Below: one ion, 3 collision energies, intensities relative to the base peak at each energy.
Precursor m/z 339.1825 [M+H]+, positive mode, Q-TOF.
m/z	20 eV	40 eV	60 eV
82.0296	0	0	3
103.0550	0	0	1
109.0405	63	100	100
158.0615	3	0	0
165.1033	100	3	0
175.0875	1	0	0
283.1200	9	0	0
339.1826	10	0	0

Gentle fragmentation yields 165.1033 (C9H13N2O+) as the main ion, while stronger fragmentation makes 109.0405 (C5H5N2O+) the main ion.
Question: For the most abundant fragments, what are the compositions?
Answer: 165.1033 C9H13N2O+; 109.0405 C5H5N2O+
Question: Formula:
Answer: C19H22N4O2
Question: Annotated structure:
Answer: Cc1c(C(=O)NCc2ncc(-c3ccccc3)o2)cnn1C(C)(C)C
